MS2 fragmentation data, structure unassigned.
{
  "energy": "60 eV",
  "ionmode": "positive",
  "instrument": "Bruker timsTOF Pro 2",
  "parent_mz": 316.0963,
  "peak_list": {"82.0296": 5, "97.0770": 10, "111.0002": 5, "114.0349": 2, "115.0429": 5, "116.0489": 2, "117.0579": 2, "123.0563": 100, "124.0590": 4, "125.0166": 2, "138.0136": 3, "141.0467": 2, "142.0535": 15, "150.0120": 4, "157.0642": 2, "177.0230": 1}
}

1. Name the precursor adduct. [M+H]+
2. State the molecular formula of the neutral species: C15H14ClN5O
3. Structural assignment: Cc1c(C(=O)Nc2ccn(-c3ccccc3Cl)n2)cnn1C
